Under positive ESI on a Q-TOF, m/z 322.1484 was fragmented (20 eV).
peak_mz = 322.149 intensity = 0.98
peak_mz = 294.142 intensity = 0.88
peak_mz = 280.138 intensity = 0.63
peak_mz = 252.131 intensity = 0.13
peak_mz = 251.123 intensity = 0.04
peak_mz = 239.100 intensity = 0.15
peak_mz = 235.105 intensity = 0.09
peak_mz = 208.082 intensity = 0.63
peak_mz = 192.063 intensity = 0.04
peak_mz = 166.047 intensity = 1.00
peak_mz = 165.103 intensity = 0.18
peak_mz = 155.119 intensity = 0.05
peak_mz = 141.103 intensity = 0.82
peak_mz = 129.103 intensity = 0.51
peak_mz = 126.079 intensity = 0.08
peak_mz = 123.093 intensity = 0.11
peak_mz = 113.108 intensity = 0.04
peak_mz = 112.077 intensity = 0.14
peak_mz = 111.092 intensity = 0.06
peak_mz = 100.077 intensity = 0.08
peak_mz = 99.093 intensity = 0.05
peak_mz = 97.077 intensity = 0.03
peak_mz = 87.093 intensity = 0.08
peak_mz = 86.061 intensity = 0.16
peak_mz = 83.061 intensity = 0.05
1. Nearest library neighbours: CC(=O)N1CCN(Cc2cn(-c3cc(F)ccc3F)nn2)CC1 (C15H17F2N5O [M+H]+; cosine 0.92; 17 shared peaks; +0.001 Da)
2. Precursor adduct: [M+H]+
3. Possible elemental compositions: C14H24FNO4S (+0.4 ppm), C17H21ClFN3 (+1.0 ppm), C15H17F2N5O (+3.1 ppm), C14H27NO3S2 (-6.6 ppm), C10H17F6N5 (+7.2 ppm); 30 CHNOPSFCl formulas within 10 ppm
4. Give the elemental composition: C15H17F2N5O
5. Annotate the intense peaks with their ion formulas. 280.138 C13H16F2N5+; 141.103 C7H13N2O+; 129.103 C6H13N2O+; 112.077 C6H10NO+; 111.092 C6H11N2+; 100.077 C5H10NO+; 87.093 C4H11N2+; 86.061 C4H8NO+
6. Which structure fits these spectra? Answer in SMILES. CC(=O)N1CCN(Cc2cn(-c3ccc(F)c(F)c3)nn2)CC1
